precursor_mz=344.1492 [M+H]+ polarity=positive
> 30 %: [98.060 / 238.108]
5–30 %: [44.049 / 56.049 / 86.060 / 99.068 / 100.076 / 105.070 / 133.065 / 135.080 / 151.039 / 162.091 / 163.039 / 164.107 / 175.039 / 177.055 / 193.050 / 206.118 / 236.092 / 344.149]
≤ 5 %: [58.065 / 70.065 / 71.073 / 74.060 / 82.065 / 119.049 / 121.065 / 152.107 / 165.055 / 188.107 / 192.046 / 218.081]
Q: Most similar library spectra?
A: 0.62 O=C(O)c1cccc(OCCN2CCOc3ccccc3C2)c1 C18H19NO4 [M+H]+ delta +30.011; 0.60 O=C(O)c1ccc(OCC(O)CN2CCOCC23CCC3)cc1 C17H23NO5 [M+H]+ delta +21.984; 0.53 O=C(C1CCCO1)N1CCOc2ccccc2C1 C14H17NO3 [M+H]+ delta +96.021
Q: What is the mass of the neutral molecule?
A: 343.1420
Q: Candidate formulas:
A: C19H21NO5 (-0.1 ppm), C17H23F2NO2S (+0.5 ppm), C13H30NO3PS2 (+4.2 ppm); 27 CHNOPSFCl formulas within 5 ppm
Q: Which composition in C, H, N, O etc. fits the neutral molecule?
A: C19H21NO5
Q: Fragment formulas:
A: 238.108 C12H16NO4+; 236.092 C12H14NO4+; 206.118 C12H16NO2+; 175.039 C10H7O3+; 98.060 C5H8NO+
Q: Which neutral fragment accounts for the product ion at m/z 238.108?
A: C7H6O
Q: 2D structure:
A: O=C(O)c1ccc(OCC(O)CN2CCOc3ccccc3C2)cc1
Q: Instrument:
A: Orbitrap ID-X
Q: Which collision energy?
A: 30% (normalized)
